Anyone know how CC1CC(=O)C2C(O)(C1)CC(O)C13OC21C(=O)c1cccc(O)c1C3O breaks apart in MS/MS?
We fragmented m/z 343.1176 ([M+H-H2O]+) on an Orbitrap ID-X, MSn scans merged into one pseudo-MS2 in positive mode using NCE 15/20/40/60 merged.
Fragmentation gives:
ProductMz:
65.039 69.033 121.028 149.023 152.062 177.091 181.065 209.060 211.076 218.073 237.055 239.070 251.107 261.091 279.102 283.097 297.113 307.097 325.107 343.117
intensity:
29 32 5 41 6 11 6 9 4 4 9 12 7 8 33 7 16 91 100 15
ann:
[C5H5+] [C4H5O+] [C7H5O2+] [C8H5O3+] - [C11H13O2+] - - - - [C15H9O3+] [C15H11O3+] - - [C18H15O3+] [C17H15O4+] [C18H17O4+] [C19H15O4+] [C19H17O5+] [C19H19O6+]
